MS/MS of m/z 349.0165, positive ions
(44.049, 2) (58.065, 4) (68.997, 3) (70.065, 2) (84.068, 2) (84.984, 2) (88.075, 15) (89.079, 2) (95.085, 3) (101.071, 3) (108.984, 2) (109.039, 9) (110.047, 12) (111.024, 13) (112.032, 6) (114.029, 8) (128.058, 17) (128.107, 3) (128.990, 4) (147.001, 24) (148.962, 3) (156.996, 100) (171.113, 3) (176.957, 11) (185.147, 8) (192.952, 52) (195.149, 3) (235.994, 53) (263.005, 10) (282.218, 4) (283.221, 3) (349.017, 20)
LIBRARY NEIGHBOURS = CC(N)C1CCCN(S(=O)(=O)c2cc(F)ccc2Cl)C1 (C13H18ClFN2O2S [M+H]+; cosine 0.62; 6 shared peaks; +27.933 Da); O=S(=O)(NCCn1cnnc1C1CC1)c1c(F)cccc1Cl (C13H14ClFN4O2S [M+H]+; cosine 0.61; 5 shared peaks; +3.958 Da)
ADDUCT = [M+H]+
FORMULA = C11H10ClFN4O4S
FRAGMENTS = 235.994 C8H8ClFNO2S+; 192.952 C6H3ClFO2S+; 176.957 C6H3ClFOS+; 114.029 C3H4N3O2+; 109.039 C5H5N2O+
RDBE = 8
SMILES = N(CCn1cc(C(=O)O)nn1)S(=O)(=O)c1ccc(F)c(Cl)c1
INSTRUMENT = Orbitrap ID-X
COLLISION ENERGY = stepped or merged NCE 20/30/60
